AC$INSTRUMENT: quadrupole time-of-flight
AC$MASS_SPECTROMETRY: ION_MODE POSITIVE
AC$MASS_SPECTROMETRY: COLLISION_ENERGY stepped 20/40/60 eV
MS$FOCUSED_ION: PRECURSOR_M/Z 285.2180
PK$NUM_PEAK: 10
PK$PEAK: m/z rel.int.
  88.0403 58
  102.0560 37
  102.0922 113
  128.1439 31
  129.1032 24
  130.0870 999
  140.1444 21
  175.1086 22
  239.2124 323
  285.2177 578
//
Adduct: [M+H]+
Formula: C15H28N2O3
Precursor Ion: C15H29N2O3+
Rdbe: 3
Smiles: O=C(CN(CCC)CC(=O)O)NC1CCCC(C)C1C
